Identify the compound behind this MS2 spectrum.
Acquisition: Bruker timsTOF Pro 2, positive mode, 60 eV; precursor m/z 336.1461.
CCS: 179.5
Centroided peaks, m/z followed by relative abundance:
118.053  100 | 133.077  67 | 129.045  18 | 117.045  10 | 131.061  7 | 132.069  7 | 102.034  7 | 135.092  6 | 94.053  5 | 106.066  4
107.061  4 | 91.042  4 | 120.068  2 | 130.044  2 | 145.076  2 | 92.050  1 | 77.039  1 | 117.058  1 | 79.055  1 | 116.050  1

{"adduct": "[M+H]+", "formula": "C18H17N5O2", "smiles": "C1COCCC1(NC(=O)c1cnc2ccccc2n1)c1ncccn1"}
